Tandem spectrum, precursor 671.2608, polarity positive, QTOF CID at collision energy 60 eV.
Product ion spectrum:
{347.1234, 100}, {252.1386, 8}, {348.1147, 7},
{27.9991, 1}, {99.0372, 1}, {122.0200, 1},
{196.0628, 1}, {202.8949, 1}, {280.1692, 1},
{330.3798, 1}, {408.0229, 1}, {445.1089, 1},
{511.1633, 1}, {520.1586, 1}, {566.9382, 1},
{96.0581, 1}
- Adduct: [2M+Na]+
- Neutral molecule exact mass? 324.1353
- Formula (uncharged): C15H21ClN4O2
- Which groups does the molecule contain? amide; tertiary amine; pyridine; piperazine; morpholine; aryl chloride
- Structure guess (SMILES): CN1CCOC(C(=O)N2CCN(c3cc(Cl)ccn3)CC2)C1
